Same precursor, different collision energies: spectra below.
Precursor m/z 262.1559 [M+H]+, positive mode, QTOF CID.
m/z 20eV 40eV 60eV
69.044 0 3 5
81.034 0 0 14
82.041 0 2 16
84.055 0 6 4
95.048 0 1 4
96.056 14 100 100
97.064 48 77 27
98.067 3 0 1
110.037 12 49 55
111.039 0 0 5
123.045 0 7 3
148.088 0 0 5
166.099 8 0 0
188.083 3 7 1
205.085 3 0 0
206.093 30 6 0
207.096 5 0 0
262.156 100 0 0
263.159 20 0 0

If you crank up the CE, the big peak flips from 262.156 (C14H20N3O2+) to 96.056 (C4H6N3+).
Question: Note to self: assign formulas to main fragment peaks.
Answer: 206.093 C10H12N3O2+; 110.037 C4H4N3O+; 97.064 C6H9O+; 96.056 C4H6N3+; 82.041 C3H4N3+; 81.034 C5H5O+
Question: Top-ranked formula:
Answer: C14H19N3O2
Question: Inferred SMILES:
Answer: CC(C)COc1ccc(OCc2ncnn2C)cc1
